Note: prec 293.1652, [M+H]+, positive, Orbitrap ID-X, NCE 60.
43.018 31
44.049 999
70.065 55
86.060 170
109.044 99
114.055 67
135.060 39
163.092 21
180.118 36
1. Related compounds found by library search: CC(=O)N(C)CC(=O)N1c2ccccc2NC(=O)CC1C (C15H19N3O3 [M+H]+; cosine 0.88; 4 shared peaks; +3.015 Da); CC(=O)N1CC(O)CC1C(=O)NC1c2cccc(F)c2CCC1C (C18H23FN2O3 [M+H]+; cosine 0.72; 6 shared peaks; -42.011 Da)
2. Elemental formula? C16H21FN2O2
3. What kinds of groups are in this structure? amide; benzene ring; pyrrolidine; aryl fluoride
4. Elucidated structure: c1cc(F)cc(CC2CCCN2C(=O)CN(C)C(C)=O)c1
